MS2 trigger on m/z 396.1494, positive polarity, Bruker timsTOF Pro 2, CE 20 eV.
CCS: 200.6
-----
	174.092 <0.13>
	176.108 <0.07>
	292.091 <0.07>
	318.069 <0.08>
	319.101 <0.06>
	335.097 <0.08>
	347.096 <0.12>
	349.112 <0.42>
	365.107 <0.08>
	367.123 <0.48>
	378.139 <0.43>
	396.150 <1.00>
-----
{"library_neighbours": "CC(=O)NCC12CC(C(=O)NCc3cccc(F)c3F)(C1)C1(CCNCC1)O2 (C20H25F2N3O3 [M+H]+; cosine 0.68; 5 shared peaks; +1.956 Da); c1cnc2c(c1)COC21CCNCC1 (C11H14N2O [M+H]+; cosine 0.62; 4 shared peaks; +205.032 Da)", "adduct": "[M+H]+", "formula": "C19H23ClFN3O3", "smiles": "CNC(=O)C12CC(CNC(=O)c3cc(F)cc(Cl)c3)(C1)OC21CCNCC1"}
